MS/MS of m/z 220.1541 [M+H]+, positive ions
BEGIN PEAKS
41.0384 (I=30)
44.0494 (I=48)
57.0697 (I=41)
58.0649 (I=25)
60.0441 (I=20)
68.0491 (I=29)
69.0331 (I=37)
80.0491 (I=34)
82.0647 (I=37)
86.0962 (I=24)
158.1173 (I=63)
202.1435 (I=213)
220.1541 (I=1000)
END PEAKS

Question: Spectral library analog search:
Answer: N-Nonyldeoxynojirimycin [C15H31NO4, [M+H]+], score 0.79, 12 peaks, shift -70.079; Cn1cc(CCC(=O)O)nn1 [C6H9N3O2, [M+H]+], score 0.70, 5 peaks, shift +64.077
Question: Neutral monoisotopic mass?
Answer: 219.1471
Question: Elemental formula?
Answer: C10H21NO4
Question: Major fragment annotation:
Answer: 202.1435 C10H20NO3+; 158.1173 C8H16NO2+; 69.0331 C4H5O+; 57.0697 C4H9+; 44.0494 C2H6N+
Question: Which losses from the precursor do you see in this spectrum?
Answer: H2O (water) to 202.1435
Question: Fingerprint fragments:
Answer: 57.0697 = butyl cation
Question: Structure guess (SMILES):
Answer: CCCCN1CC(O)C(O)C(O)C1CO
Question: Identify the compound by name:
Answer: Miglustat
Question: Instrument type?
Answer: Orbitrap ID-X, MSn scans merged into one pseudo-MS2
Question: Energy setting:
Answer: stepped or merged NCE 15/20/40/45/60
